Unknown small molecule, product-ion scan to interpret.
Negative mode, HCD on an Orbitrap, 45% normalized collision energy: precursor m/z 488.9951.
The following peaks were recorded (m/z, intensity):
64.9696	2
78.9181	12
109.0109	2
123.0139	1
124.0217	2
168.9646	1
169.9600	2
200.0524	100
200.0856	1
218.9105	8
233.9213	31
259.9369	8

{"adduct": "[M-H]-", "formula": "C21H19BrN2O3S2", "smiles": "CC(NS(=O)(=O)c1ccc(Br)cc1)C(=O)Nc1ccccc1Sc1ccccc1"}
